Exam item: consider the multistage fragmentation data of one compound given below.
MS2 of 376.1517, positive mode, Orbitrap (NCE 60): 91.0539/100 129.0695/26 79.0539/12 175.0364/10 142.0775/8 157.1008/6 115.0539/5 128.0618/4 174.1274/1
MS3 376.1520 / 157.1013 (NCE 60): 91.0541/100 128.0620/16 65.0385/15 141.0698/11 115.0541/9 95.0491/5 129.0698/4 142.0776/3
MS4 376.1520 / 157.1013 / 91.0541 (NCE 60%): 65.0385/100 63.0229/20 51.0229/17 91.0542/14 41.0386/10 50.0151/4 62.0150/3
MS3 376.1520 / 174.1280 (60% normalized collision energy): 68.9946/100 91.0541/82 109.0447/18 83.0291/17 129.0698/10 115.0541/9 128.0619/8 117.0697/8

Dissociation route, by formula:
C21H21F3NO2+, minus C9H8F3NO2 gives C12H13+, minus C5H6 gives C7H7+
C21H21F3NO2+, minus C9H5F3O2 gives C12H16N+
Question: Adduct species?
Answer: [M+H-H2O]+
Question: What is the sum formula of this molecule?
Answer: C21H22F3NO3
Question: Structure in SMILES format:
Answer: O(c1ccc(CC(=O)NC2CCC(O)(c3ccccc3)CC2)cc1)C(F)(F)F
